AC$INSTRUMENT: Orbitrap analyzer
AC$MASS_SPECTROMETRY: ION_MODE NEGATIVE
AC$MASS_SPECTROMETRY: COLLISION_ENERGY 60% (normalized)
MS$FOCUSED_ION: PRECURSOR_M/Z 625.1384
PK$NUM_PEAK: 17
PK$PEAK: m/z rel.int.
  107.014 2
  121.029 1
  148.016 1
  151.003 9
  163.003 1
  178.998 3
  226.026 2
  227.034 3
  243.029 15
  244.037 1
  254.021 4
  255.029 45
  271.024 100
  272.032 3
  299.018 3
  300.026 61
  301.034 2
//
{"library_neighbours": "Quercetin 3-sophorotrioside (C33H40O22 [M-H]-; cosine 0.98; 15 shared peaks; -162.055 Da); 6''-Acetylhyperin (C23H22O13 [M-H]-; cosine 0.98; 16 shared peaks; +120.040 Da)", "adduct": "[M-H]-", "candidate_formulas": "C34H28F5O2PS (-1.8 ppm), C17H33ClF5N6O7PS (-3.3 ppm), C33H27F4O6P (-3.9 ppm), C27H30O17 (-4.2 ppm), C23H32ClF5N2O8S (-5.0 ppm); 558 CHNOPSFCl formulas within 5 ppm", "formula": "C27H30O17", "class": "Phenylpropanoids and polyketides > Flavonoids > Flavonoid glycosides", "np_class": "Shikimates and Phenylpropanoids; Flavonoids", "groups": "phenol; alcohol; glycoside; benzene ring", "name": "Baimaside", "smiles": "O=c1c(OC2OC(CO)C(O)C(O)C2OC2OC(CO)C(O)C(O)C2O)c(-c2ccc(O)c(O)c2)oc2cc(O)cc(O)c12"}
